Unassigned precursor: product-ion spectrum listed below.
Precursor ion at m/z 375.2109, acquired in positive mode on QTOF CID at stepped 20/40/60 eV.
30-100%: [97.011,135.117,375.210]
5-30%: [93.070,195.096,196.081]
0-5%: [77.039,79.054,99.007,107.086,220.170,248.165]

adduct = [M+H]+
neutral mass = 374.2028
fragments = 196.081 C10H14NOS+; 195.096 C10H15N2S+; 135.117 C10H15+; 97.011 C5H5S+; 93.070 C7H9+
formula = C21H30N2O2S
groups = amide; thiophene
smiles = CN(Cc1ccsc1)C(=O)CCCNC(=O)C12CC3CC(CC(C3)C1)C2
